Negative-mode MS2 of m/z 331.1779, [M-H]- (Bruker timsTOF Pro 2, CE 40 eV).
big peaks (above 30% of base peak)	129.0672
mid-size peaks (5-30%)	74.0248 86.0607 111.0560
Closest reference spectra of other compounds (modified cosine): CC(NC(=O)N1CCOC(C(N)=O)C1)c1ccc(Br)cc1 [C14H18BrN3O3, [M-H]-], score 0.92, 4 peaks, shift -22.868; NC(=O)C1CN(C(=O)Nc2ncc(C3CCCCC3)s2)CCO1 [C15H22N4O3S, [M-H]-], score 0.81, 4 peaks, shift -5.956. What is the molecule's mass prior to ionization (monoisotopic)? 332.1848. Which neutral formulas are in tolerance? C17H24N4O3 (+1.0 ppm), C12H27F3N4OS (-1.8 ppm), C12H24F4N4O2 (+4.9 ppm), C12H22F2N8O (-9.9 ppm); 26 CHNOPSFCl formulas within 10 ppm. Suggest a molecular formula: C17H24N4O3. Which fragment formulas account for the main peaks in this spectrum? 129.0672 C5H9N2O2-, 111.0560 C5H7N2O-, 86.0607 C4H8NO-, 74.0248 C2H4NO2-. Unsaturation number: 8. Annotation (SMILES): NC(=O)C1CN(C(=O)NC2CCCN(c3ccccc3)C2)CCO1.
